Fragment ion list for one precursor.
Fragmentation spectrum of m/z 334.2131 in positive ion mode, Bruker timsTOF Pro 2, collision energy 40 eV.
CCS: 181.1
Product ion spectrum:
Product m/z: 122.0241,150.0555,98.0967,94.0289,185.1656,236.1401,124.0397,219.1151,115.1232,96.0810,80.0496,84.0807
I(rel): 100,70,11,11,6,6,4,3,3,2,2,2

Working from [M+H]+: M = 334.2131 - 1.0073 = 333.2058 Da.
My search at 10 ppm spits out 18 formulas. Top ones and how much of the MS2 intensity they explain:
C11H27N9OS -0.3 ppm, 17%
C18H27N3O3 +1.7 ppm, 98%
C12H28N7O2P +4.8 ppm, 18%
C11H24FN9O2 +6.4 ppm, 20%
C14H23N9O +9.8 ppm, 16%
The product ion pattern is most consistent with C18H27N3O3 (mass error +1.7 ppm, RDBE 7).
The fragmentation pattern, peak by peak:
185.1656 C10H21N2O+, loss of C8H7NO2
150.0555 C8H8NO2+, loss of C10H20N2O
122.0241 C6H4NO2+, loss of C12H24N2O
98.0967 C6H12N+, loss of C12H16N2O3
94.0289 C5H4NO+, loss of C13H24N2O2
Substructures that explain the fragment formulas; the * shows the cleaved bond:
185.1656 *N1CCCC(CNC(=O)C(C)C)C1
150.0555 *C(=O)c1cccnc1OCC
122.0241 *Oc1ncccc1C(*)=O
98.0967 *CC1CCCN(*)C1
Everything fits CCOc1ncccc1C(=O)N1CCCC(CNC(=O)C(C)C)C1, a C18H27N3O3 molecule.
